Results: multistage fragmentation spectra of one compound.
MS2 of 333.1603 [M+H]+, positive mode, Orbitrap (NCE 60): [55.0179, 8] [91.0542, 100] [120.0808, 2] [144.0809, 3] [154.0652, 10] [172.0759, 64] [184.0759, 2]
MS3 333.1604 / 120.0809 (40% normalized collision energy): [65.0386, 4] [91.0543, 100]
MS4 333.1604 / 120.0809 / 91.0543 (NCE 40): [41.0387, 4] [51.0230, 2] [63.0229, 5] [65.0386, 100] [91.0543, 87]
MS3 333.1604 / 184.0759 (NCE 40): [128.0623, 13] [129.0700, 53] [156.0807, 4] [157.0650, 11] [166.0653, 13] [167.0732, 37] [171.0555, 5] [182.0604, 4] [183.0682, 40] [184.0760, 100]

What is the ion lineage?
C21H21N2O2+, minus C13H11NO2 gives C8H10N+, minus CH3N gives C7H7+
C21H21N2O2+, minus C9H11NO gives C12H10NO+
1. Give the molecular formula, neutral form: C21H20N2O2
2. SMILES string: CC(=O)Nc1cccc2ccc3c(c12)CN(Cc1ccccc1)CO3
